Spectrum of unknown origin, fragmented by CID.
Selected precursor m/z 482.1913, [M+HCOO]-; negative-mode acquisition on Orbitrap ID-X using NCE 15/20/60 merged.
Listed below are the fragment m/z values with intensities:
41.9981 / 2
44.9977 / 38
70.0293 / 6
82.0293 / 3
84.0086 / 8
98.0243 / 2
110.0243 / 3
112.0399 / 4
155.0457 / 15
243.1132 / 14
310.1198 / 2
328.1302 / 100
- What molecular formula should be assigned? C24H27N3O5
- Give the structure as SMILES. O=C(NCC(=O)N1CCc2ccccc2C1)C1CC(O)CN1C(=O)OCc1ccccc1
